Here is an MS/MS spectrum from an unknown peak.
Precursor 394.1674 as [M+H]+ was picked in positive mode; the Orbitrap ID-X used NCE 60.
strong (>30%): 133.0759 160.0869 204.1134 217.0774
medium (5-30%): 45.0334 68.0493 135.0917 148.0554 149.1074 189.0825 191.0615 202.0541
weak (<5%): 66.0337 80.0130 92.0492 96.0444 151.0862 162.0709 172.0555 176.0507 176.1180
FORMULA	C21H20FN5O2
SMILES	C1(c2nc(C)cc(C(=O)NCCn3nc(-c4ccc(F)cc4)ccc3=O)n2)CC1
